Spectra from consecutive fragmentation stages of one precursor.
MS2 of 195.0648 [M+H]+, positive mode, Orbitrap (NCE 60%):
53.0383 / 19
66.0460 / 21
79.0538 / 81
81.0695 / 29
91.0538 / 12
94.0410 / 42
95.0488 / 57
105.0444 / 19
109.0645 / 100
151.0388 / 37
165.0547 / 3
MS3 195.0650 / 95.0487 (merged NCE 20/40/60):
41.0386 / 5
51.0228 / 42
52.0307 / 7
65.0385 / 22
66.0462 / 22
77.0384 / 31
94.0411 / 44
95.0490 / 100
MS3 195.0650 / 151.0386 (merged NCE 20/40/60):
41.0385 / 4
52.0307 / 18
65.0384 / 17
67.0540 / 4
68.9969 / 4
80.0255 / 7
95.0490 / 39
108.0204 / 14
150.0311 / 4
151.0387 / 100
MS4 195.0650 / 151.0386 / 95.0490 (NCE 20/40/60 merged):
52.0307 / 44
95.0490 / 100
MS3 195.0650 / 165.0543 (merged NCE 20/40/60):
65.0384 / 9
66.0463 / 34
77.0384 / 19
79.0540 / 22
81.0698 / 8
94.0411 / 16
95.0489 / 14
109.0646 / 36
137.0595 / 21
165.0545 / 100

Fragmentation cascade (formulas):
C10H11O4+, minus C4H4O3 gives C6H7O+
C10H11O4+, minus C2H4O gives C8H7O3+, minus C2O2 gives C6H7O+
C10H11O4+, minus CH2O gives C9H9O3+
- Provide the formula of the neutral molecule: C10H10O4
- Biosynthetic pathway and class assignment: Polyketides / Cyclic polyketides / Phthalide derivatives
- Report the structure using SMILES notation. COc1cc2c(c(OC)c1)C(=O)OC2
- Record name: 5,7-Dimethoxyphthalide
- In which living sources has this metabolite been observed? Helichrysum italicum
